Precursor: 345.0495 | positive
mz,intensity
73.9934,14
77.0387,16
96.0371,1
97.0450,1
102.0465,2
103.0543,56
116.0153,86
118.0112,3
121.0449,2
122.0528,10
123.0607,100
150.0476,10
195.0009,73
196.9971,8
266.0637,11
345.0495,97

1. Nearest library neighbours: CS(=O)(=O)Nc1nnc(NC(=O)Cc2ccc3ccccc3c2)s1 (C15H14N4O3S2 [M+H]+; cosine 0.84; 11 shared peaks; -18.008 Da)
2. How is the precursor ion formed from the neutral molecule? [M+H]+
3. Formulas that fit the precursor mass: C12H13FN4O3S2 (+2.7 ppm), C9H12ClF3N6OS (-3.4 ppm), C8H13ClF4N2O6 (+7.0 ppm), C13H14FN2O4PS (+7.6 ppm), C7H17ClF3N4O2PS (-8.2 ppm); 138 CHNOPSFCl formulas within 10 ppm
4. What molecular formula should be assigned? C12H13FN4O3S2
5. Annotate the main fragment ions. 266.0637 C11H11FN4OS+; 123.0607 C8H8F+; 122.0528 C8H7F+; 103.0543 C8H7+; 77.0387 C6H5+
6. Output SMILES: CC(C(=O)Nc1nnc(NS(C)(=O)=O)s1)c1ccccc1F
7. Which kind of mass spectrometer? Bruker timsTOF Pro 2
8. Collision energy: stepped 20/40/60 eV
9. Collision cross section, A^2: 178.1
